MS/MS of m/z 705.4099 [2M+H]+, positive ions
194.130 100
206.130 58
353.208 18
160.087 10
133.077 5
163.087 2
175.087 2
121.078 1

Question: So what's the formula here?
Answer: C19H24N6O
Question: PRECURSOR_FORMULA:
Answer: C38H49N12O2+
Question: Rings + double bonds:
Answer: 11
Question: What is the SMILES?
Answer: Cc1cc(C)nc(NCC2CCC(=O)N(C)C2c2cnn(C)c2)c1C#N
Question: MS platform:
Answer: Bruker timsTOF Pro 2
Question: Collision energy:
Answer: 40 eV
Question: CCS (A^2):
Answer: 269.0
